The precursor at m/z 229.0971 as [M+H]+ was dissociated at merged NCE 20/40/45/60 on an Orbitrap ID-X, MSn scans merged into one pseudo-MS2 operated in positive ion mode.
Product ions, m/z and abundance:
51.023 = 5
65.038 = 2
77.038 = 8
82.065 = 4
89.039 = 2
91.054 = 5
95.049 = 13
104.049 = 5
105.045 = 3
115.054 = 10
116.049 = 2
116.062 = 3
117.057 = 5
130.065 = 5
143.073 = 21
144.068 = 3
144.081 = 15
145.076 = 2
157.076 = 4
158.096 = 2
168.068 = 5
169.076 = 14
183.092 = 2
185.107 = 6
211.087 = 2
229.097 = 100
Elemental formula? C13H12N2O2. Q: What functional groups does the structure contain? carboxylic acid, benzene ring, pyrazole. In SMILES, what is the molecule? O=C(O)c1cnn(-c2ccccc2)c1C1CC1.
